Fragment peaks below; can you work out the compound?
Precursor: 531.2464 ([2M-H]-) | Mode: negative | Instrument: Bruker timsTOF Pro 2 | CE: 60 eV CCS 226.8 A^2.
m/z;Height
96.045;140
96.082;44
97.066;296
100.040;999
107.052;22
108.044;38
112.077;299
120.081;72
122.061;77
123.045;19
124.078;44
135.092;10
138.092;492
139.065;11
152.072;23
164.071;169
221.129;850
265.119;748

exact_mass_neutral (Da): 266.1267. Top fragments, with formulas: 265.119 C13H17N2O4-; 221.129 C12H17N2O2-; 164.071 C9H10NO2-; 138.092 C8H12NO-; 112.077 C6H10NO-; 100.040 C4H6NO2-; 97.066 C6H9O-; 96.045 C5H6NO-. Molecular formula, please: C13H18N2O4. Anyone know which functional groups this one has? carboxylic acid, amide. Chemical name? 1-[3-(3,5-dimethyl-1,2-oxazol-4-yl)-2-methylpropanamido]cyclopropane-1-carboxylic acid. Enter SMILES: Cc1noc(C)c1CC(C)C(=O)NC1(C(=O)O)CC1.
